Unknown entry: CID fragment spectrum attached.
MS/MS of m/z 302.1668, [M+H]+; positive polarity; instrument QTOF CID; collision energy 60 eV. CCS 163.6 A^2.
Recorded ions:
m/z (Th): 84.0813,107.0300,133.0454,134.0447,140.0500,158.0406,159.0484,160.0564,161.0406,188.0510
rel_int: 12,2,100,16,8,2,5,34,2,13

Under [M+H]+, neutral M equals 302.1668 - 1.0073 = 301.1595 Da.
Got 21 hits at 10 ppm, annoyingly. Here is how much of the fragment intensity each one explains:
C17H20FN3O +1.6 ppm, 92%
C7H18F3N9O +2.9 ppm, 88%
C10H17F2N9 +6.7 ppm, 62%
Best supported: C17H20FN3O, mass error +1.6 ppm, RDBE 9.
Going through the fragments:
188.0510 C11H7FNO+, loss of C6H14N2
160.0564 C10H7FN+, loss of C7H14N2O
159.0484 C10H6FN+, loss of C7H15N2O
140.0500 C10H6N+, loss of C7H15FN2O
84.0813 C5H10N+, loss of C12H11FN2O; tetrahydropyridinium (piperidine type)
The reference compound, CNC1CCN(C(=O)c2c[nH]cc2-c2ccc(F)cc2)CC1, has the formula C17H20FN3O.
